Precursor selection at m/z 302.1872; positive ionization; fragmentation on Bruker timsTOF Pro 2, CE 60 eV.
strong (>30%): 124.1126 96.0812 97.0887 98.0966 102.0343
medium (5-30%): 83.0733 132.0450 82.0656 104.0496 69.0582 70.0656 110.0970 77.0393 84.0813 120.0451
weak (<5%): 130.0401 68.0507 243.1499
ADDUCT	[M+H]+
FORMULA	C17H23N3O2
SMILES	N#Cc1cccc(OCCCN2CCCCC2CC(N)=O)c1
